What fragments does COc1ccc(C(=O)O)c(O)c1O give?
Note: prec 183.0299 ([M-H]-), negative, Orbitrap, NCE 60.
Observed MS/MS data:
#	mz	intensity	Ion
1	95.013	3	C5H3O2-
2	123.008	17	C6H3O3-
3	124.016	100
